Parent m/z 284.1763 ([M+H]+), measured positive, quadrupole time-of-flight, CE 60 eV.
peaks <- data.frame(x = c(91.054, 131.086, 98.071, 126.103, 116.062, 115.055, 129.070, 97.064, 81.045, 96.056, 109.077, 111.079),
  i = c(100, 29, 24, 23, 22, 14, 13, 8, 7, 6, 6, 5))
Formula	C17H21N3O
Smiles	c12ccccc1CC(C(=O)Nc1[nH]nc(CC)c1C)CC2
